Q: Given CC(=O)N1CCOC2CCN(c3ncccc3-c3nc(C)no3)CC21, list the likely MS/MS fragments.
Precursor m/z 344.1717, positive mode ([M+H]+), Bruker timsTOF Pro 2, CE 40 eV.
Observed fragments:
m/z        I(rel)
=====================
100.0759   999
126.0919   767
133.0402   586
185.0710   598
189.0777   855
259.1195   910
302.1608   485
344.1722   607
